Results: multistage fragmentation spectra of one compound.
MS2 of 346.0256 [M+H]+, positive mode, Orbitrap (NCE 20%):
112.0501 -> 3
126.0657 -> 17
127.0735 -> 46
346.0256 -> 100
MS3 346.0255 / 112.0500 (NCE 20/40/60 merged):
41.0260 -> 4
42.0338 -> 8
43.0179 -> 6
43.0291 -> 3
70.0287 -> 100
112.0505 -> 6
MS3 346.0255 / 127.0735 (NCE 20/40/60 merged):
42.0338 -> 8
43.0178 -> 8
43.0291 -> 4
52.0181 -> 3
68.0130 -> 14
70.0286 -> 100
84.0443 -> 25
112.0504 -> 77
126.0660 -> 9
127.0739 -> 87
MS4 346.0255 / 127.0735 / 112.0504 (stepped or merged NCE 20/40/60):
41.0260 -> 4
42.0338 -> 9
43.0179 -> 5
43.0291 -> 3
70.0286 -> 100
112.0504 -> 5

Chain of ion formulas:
C12H13ClN3O5S+, minus C8H7ClO4S gives C4H6N3O+
C12H13ClN3O5S+, minus C7H4ClO4S gives C5H9N3O+, minus CH3 gives C4H6N3O+
- What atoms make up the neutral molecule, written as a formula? C12H12ClN3O5S
- Annotation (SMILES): COc1cc(NS(=O)(=O)c2ccc(C(=O)O)c(Cl)c2)nn1C
